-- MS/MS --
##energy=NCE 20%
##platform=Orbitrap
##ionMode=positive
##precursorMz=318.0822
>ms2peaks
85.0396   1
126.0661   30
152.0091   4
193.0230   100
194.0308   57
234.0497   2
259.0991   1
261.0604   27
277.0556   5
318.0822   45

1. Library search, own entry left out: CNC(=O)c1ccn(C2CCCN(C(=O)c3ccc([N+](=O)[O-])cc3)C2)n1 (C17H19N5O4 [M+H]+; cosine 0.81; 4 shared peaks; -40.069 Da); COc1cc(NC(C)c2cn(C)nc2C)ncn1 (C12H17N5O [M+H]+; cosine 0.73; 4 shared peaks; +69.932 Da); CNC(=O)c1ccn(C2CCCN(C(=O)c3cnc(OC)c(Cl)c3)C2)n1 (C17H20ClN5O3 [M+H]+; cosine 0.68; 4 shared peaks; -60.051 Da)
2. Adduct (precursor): [M+H]+
3. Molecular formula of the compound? C14H12FN5OS
4. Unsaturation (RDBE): 11
5. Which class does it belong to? Organoheterocyclic compounds > Azoles > Thiazoles
6. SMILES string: CC(=NNc1nc(-c2ccc(F)cc2)cs1)c1nonc1C
